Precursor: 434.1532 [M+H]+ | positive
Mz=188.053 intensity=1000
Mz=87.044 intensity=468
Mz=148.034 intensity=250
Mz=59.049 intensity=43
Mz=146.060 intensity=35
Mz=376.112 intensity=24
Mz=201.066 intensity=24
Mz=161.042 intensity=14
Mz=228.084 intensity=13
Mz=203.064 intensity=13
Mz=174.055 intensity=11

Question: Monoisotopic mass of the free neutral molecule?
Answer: 433.1460
Question: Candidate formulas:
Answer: C24H23N3O3S (-0.2 ppm), C15H26ClF6NO4 (+1.1 ppm), C15H29ClFN3O6S (+2.2 ppm), C15H23N5O10 (+3.3 ppm), C25H24NO4P (+3.8 ppm); 99 CHNOPSFCl formulas within 5 ppm
Question: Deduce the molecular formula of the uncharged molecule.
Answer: C24H23N3O3S
Question: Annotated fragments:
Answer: 188.053 C11H10NS+; 87.044 C4H7O2+; 59.049 C3H7O+
Question: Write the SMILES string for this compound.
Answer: s1cc(-c2ccc(C)cc2)nc1Cn1nc(CC2OCCCO2)c2ccccc2c1=O
Question: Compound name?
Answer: PHT-7.3
Question: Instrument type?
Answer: Orbitrap ID-X
Question: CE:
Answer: NCE 45%
